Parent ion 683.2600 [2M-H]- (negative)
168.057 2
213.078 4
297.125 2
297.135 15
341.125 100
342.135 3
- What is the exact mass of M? 342.1328
- Formula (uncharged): C17H18N4O4
- Write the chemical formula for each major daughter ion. 341.125 C17H17N4O4-, 297.135 C16H17N4O2-, 213.078 C11H9N4O-
- Present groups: carboxylic acid; amide; methoxy; aniline nitrogen; benzene ring; pyrrolidine
- Molecular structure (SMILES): COC1(C(=O)O)CCN(C(=O)c2cccc(Nc3cnccn3)c2)C1
- Name: 3-methoxy-1-{3-[(pyrazin-2-yl)amino]benzoyl}pyrrolidine-3-carboxylic acid
- Which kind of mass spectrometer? Bruker timsTOF Pro 2
- CE: 40 eV
- Collision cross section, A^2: 255.5
